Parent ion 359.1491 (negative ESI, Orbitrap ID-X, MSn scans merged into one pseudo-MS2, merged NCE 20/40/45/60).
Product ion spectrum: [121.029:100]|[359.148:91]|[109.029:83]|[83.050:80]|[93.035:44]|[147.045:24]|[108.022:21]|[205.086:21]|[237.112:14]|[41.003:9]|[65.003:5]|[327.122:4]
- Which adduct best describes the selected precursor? [M-H]-
- Anyone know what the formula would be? C20H24O6
- Report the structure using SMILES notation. COC(CCC(=O)CCc1ccc(O)c(O)c1)Cc1ccc(O)c(O)c1
